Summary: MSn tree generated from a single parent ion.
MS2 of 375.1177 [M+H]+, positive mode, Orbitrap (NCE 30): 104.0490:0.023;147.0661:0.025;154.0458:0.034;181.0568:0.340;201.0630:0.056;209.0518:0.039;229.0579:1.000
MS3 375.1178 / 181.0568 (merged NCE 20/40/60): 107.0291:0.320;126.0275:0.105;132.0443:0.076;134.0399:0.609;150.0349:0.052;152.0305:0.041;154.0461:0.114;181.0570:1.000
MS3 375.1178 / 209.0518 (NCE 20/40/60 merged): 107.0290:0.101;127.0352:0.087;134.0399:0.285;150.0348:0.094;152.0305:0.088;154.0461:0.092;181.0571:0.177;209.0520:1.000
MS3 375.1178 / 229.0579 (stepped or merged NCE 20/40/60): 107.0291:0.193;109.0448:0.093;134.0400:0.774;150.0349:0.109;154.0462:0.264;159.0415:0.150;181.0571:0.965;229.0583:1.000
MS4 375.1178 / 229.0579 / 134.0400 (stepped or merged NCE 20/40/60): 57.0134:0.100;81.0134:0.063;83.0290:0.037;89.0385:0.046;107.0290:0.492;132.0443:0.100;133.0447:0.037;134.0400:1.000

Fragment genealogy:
C17H14F3N6O+, minus C8H7FN4O gives C9H7F2N2+
C17H14F3N6O+, minus C7H7FN4 gives C10H7F2N2O+
C17H14F3N6O+, minus C7H6N4 gives C10H8F3N2O+, minus C2H3F2NO gives C8H5FN+
1. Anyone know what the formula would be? C17H13F3N6O
2. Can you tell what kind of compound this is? Azoles / Tetrazoles
3. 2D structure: O=C(Cn1nnc(-c2ccccc2)n1)NN=Cc1ccccc1C(F)(F)F
